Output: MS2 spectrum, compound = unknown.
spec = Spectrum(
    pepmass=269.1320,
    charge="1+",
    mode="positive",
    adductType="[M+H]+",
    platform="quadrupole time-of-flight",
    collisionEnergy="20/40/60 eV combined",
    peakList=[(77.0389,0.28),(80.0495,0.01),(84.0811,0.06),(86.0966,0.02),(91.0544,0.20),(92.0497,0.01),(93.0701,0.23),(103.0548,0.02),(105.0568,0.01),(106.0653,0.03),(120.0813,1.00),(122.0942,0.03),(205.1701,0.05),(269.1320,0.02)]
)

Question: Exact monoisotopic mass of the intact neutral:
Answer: 268.1245
Question: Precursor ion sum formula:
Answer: C13H21N2O2S+
Question: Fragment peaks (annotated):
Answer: 120.0813 C8H10N+; 93.0701 C7H9+; 91.0544 C7H7+; 84.0811 C5H10N+; 77.0389 C6H5+
Question: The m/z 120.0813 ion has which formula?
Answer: C8H10N+
Question: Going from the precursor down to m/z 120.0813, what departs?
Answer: C5H11NO2S
Question: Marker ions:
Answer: 84.0811 = tetrahydropyridinium (piperidine type); 77.0389 = phenyl
Question: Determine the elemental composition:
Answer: C13H20N2O2S
Question: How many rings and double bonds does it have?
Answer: 5
Question: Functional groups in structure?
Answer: aniline nitrogen; sulfonamide; benzene ring; piperidine
Question: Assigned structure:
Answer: Cc1ccc(NS(=O)(=O)N2CCCCC2)cc1C
